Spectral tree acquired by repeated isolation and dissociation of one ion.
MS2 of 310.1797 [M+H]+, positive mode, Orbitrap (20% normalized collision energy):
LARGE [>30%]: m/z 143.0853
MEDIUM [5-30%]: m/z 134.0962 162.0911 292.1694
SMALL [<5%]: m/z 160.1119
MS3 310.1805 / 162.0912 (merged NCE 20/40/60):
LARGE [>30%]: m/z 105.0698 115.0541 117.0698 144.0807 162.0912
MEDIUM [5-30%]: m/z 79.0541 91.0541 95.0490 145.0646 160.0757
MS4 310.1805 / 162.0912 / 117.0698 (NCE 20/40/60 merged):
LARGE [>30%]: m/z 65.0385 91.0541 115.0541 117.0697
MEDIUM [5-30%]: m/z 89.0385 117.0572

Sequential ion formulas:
C20H24NO2+, minus C10H12O gives C10H12NO+, minus CH3NO gives C9H9+
FORMULA: C20H23NO2
SMILES: c1ccc(C)cc1CC(=O)NCC1(O)CCc2ccccc2C1
